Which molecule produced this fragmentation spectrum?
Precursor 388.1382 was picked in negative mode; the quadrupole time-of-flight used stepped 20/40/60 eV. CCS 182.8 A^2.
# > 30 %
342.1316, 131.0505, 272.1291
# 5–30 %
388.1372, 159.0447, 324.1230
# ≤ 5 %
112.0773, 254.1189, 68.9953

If [M+HCOO]- is correct, the neutral compound is 388.1382 - 44.9982 = 343.1400 Da.
Mass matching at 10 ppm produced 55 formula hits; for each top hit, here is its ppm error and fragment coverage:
C17H20F3NO3 +1.4 ppm, 98%
C15H17N7O3 +2.1 ppm, 99%
C15H17F4N5 -5.9 ppm, 100%
Fragment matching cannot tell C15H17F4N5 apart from C17H20F3NO3; the correct formula is C17H20F3NO3 (+1.4 ppm, RDBE 7).
Fragment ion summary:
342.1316 C17H19F3NO3-, loss of formic acid from the adduct (CH2O2)
324.1230 C17H17F3NO2-, loss of CH4O3
272.1291 C16H18NO3-, loss of C2H3F3O2
254.1189 C16H16NO2-, loss of C2H5F3O3
159.0447 C10H7O2-, loss of C8H14F3NO3
131.0505 C9H7O-, loss of C9H14F3NO4
112.0773 C6H10NO-, loss of C12H11F3O4
Pieces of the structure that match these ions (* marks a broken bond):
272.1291 *C(O)C1CCN(C(=O)C2(O)Cc3ccccc3C2)CC1
159.0447 *C(=O)C1(O)Cc2ccccc2C1
131.0505 *C1(O)Cc2ccccc2C1
Solution: 2-[4-(2,2,2-trifluoro-1-hydroxyethyl)piperidine-1-carbonyl]-2,3-dihydro-1H-inden-2-ol (C17H20F3NO3), SMILES O=C(N1CCC(C(O)C(F)(F)F)CC1)C1(O)Cc2ccccc2C1.
